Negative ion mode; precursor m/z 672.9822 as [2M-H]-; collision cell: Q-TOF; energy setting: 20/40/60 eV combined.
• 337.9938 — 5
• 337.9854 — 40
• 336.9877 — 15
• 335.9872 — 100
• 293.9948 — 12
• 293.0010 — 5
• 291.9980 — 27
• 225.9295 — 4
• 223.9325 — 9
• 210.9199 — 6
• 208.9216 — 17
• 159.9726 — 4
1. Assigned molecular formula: C12H13Cl2NO4S
2. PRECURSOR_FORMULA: C24H25Cl4N2O8S2-
3. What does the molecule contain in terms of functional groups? carboxylic acid, sulfonamide, benzene ring, piperidine, aryl chloride
4. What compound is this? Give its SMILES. O=C(O)C1CCN(S(=O)(=O)c2cc(Cl)cc(Cl)c2)CC1
